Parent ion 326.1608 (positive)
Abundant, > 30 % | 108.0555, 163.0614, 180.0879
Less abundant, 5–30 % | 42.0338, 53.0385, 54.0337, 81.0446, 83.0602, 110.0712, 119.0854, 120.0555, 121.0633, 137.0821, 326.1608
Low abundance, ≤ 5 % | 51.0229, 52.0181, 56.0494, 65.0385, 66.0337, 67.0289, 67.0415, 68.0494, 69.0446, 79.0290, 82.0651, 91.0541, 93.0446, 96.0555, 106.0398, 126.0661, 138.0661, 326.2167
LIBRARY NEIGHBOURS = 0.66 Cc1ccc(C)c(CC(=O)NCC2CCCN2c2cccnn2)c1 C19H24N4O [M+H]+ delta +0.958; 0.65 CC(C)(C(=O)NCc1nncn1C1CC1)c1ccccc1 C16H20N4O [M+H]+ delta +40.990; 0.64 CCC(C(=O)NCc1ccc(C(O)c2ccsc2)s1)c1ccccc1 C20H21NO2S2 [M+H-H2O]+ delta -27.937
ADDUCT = [M+H]+
FORMULA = C17H19N5O2
GROUPS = amide; benzene ring; pyrazole
SMILES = Cc1cc(-c2nnc(NC(=O)Cc3ccc(C)c(C)c3)o2)n(C)n1
INSTRUMENT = Orbitrap ID-X, MSn scans merged into one pseudo-MS2
COLLISION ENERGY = stepped or merged NCE 15/20/40/60
